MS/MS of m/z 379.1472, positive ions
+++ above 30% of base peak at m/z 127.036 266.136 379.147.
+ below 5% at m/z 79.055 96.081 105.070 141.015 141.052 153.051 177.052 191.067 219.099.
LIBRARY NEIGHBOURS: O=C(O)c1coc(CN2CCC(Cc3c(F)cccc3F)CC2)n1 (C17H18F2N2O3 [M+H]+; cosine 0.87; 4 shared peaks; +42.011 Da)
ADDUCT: [M+H]+
CANDIDATE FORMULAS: C13H26Cl2F2N4O2 (-0.4 ppm), C19H20F2N2O4 (+2.1 ppm), C13H22F4N2O6 (-3.9 ppm), C15H24F5O3P (+4.2 ppm), C15H22F3N4O2P (-8.8 ppm); 127 CHNOPSFCl formulas within 10 ppm
FORMULA: C19H20F2N2O4
FRAGMENTS: 266.136 C15H18F2NO+, 127.036 C7H5F2+, 79.055 C6H7+
SMILES: c1cc(F)cc(F)c1CC1(O)CC2CCC(C1)N2Cc1nc(C(=O)O)co1
INSTRUMENT: Bruker timsTOF Pro 2
COLLISION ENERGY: 20/40/60 eV combined
CCS: 185.8
